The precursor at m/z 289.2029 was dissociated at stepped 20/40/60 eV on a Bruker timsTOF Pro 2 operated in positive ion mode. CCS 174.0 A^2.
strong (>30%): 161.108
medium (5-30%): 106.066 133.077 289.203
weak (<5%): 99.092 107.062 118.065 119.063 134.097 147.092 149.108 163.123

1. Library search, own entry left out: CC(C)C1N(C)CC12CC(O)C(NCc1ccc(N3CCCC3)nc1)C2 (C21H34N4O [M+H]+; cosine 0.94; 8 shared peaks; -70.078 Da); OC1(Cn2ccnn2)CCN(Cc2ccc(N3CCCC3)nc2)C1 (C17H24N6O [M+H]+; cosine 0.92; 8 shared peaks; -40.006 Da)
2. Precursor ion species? [M+H]+
3. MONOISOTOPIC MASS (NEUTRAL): 288.1950
4. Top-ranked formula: C16H24N4O
5. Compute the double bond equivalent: 7
6. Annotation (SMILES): C1(=O)CC(C)N(Cc2ccc(N3CCCC3)nc2)CCN1
